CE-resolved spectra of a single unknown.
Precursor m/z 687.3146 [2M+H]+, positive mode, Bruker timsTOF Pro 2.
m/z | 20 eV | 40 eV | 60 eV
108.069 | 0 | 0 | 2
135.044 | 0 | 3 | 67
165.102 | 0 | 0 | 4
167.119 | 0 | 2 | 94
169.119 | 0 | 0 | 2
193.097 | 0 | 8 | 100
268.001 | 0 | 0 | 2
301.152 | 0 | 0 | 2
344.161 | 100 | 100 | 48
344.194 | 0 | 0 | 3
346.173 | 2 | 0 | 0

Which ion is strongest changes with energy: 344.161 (C18H22N3O4+) at the low end, 193.097 (C10H13N2O2+) at the high end.
FORMULA: C18H21N3O4
SMILES: Cn1ccnc1C1OCCCC1C(=O)NCc1ccc2c(c1)OCO2
